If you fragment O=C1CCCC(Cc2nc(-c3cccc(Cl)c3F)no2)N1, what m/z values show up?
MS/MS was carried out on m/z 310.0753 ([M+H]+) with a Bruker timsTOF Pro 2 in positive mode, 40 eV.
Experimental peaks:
<peaks>
[70.0650,12] "C4H8N+"
[98.0601,100] "C5H8NO+"
[171.0126,29] "C7H5ClFN2+"
</peaks>
